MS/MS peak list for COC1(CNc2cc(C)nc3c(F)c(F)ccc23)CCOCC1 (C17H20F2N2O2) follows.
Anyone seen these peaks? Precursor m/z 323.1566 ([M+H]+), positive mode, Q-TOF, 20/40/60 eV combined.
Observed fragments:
mass = [79.055,97.065,179.055,194.066,195.073,207.073,218.075,245.089,261.120,263.100,291.131,323.157]
int = [0.02,0.09,0.15,0.07,0.21,0.14,0.02,0.04,0.13,0.11,0.51,1.00]
ion = ["","C6H9O+","C10H7F2N+","C10H8F2N2+","C10H9F2N2+","C11H9F2N2+","","C14H11F2N2+","C15H15F2N2+","C14H13F2N2O+","C16H17F2N2O+","C17H21F2N2O2+"]
Collision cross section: 176.0
